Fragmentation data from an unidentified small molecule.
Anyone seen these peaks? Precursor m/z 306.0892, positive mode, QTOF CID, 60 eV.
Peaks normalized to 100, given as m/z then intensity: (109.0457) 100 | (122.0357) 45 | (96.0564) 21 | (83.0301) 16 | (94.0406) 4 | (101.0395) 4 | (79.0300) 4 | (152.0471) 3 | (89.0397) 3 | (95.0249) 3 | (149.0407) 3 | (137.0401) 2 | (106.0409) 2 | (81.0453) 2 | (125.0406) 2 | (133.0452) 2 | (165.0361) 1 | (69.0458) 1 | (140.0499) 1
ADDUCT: [M+H]+
PRECURSOR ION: C14H13FN3O4+
FORMULA: C14H12FN3O4
RDBE: 10
GROUPS: carboxylic acid, amide, benzene ring, pyrazole, aryl fluoride
NAME: 2-[3-(7-fluoro-2,3-dihydro-1-benzofuran-2-amido)-1H-pyrazol-1-yl]acetic acid
SMILES: O=C(O)Cn1ccc(NC(=O)C2Cc3cccc(F)c3O2)n1
